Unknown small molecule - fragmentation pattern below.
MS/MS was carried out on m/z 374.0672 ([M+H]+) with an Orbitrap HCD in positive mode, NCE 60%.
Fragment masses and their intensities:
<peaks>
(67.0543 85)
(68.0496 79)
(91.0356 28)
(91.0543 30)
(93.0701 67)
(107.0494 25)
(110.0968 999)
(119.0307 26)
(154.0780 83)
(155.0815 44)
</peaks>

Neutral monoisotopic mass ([M+H]+): 374.0672 - 1.0073 = 373.0599 Da
Allowing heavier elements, C15H18BrF2N3O fits at -0.6 ppm (RDBE 7).
Top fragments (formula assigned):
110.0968 C7H12N+, loss of C8H7BrF2N2O
93.0701 C7H9+, loss of C8H10BrF2N3O
68.0496 C4H6N+, loss of C11H13BrF2N2O
67.0543 C5H7+, loss of C10H12BrF2N3O
Product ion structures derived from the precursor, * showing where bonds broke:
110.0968 *C1CC2CCC(C1)N2*
What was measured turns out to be O=C(C1CC(F)(F)C1)N1C2CCC1CC(n1cc(Br)cn1)C2, i.e. C15H18BrF2N3O.
